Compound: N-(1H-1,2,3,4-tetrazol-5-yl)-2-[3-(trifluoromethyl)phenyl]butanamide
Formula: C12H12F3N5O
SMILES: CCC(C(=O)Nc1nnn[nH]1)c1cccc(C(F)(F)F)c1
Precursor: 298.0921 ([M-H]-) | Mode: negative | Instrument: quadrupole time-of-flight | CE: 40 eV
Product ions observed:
m/z        Abundance
=====================
84.032     18
145.027    2
147.061    4
167.067    4
171.043    43
185.057    10
187.074    100
193.034    3
215.070    5
255.076    40
CCS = 165.4
